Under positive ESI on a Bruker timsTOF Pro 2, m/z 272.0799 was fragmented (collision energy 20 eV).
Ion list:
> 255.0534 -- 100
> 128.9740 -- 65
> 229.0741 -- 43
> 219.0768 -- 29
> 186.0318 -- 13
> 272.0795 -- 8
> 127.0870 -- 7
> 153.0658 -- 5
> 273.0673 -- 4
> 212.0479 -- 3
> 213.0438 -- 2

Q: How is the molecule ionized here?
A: [M+H]+
Q: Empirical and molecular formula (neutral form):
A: C11H14ClN3O3
Q: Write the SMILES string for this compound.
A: NC(=O)N1CCCN(C(=O)c2ccc(Cl)o2)CC1
